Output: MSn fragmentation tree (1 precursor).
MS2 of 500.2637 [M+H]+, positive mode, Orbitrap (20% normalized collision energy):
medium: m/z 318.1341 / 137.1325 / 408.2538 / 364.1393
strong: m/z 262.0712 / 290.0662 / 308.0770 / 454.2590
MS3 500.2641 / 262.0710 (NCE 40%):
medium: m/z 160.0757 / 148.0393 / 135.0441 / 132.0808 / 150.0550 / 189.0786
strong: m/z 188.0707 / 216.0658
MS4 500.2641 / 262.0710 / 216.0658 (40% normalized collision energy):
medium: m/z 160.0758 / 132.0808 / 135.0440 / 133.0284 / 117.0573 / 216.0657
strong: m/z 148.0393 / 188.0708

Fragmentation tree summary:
C28H38NO7+, minus C15H26O2 gives C13H12NO5+, minus CH2O2 gives C12H10NO3+
{"formula": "C28H37NO7", "smiles": "Oc1cc2c(c(O)c1CC=C(C)CCC=C(C)CCC=C(C)C)CN(C(CCC(=O)O)C(=O)O)C2=O"}
